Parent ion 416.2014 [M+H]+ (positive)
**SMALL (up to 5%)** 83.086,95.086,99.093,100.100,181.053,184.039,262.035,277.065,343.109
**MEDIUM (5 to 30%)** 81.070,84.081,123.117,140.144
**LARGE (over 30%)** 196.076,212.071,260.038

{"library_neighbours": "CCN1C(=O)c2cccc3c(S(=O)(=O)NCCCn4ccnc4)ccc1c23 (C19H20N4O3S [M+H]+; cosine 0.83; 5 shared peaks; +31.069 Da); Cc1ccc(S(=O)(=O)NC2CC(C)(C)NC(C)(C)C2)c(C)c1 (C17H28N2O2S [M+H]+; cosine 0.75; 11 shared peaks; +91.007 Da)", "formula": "C22H29N3O3S", "diagnostic_ions": "84.081 = tetrahydropyridinium (piperidine type)", "groups": "lactam; secondary amine; sulfonamide; benzene ring; piperidine", "smiles": "CCN1C(=O)c2cccc3c(S(=O)(=O)NC4CC(C)(C)NC(C)(C)C4)ccc1c23", "instrument": "Bruker timsTOF Pro 2", "collision_energy": "40 eV", "ccs": "203.4"}
